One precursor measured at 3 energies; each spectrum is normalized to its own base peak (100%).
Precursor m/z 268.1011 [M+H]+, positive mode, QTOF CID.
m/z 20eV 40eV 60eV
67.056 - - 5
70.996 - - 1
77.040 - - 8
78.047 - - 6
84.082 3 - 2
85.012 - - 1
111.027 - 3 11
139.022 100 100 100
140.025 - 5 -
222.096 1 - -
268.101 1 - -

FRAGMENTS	139.022 C7H7OS+; 111.027 C6H7S+
FORMULA	C13H17NO3S
SMILES	Cc1cc(C(=O)N2CCCCC2C(=O)O)sc1C
